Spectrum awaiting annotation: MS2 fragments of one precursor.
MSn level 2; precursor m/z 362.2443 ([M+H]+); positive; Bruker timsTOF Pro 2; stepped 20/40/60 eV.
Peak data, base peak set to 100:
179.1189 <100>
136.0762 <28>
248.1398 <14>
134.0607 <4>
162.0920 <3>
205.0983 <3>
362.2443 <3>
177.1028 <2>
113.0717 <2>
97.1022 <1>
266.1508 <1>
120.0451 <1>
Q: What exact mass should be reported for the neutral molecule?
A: 361.2365
Q: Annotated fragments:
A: 248.1398 C13H18N3O2+, 179.1189 C10H15N2O+, 136.0762 C8H10NO+
Q: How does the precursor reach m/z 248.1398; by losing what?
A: C7H14O
Q: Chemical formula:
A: C20H31N3O3
Q: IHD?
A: 7
Q: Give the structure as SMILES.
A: CC1CCCCC1OCCNC(=O)N1CCN(c2cccc(O)c2)CC1
Q: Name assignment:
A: 4-(3-hydroxyphenyl)-N-{2-[(2-methylcyclohexyl)oxy]ethyl}piperazine-1-carboxamide
